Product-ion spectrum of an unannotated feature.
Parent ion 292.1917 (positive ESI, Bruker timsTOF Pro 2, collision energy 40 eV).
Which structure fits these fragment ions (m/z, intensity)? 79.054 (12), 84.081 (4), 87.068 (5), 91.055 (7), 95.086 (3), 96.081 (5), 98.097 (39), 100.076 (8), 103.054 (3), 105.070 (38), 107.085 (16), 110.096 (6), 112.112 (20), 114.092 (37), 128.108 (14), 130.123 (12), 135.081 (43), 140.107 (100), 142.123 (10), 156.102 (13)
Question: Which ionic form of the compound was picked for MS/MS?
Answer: [M+H]+
Question: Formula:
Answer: C17H25NO3
Question: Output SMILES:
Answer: Cc1ccc(OCC(=O)N2CC(C)CC(CO)C2)cc1C
